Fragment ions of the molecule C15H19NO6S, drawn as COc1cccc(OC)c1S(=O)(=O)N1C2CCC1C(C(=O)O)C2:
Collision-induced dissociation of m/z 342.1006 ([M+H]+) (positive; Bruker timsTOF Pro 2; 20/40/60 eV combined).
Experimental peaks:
strong (>30%): 77.039 124.076 201.022 244.134 324.091 342.101
medium (5-30%): 107.050 141.001
